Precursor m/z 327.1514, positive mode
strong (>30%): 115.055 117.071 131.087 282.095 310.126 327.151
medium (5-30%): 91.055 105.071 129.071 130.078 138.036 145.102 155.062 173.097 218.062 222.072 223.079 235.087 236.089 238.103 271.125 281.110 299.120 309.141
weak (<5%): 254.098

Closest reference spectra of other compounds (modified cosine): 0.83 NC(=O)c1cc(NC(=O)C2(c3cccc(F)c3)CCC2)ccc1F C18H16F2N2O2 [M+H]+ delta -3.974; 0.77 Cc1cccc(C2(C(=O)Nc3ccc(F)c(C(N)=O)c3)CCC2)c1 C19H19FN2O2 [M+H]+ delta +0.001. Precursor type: [M+H]+. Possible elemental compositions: C16H20F2N2O3 (-0.2 ppm), C19H19FN2O2 (+3.3 ppm), C9H17F3N8O2 (+4.5 ppm), C14H19F5N2O (+7.3 ppm); 44 CHNOPSFCl formulas within 10 ppm. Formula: C19H19FN2O2. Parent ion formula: C19H20FN2O2+. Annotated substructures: amide; benzene ring; aryl fluoride. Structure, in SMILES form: C1CC(C(=O)Nc2ccc(F)c(C(N)=O)c2)(c2ccccc2C)C1. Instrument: Bruker timsTOF Pro 2. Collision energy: 20/40/60 eV combined.
